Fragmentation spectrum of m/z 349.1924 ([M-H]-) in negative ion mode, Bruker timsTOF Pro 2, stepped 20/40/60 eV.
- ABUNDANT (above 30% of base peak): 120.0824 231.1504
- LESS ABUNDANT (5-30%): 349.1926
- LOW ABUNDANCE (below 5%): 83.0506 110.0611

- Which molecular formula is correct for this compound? C22H26N2O2
- What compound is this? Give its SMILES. Cc1ccc(C)c(NC(=O)C2CCCN(C(=O)Cc3ccccc3)C2)c1
